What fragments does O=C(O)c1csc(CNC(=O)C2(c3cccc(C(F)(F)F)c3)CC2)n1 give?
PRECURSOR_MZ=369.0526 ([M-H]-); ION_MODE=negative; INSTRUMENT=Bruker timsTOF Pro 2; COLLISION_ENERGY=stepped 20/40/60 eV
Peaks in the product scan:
(71.9916, 4),(111.0028, 2) (C4H3N2S-),(228.0097, 3),(252.0640, 4),(256.0043, 6),(256.0409, 7),(257.0366, 11),(283.0277, 3),(284.0368, 20),(325.0628, 100) (C15H12F3N2OS-),(369.0531, 8) (C16H12F3N2O3S-)
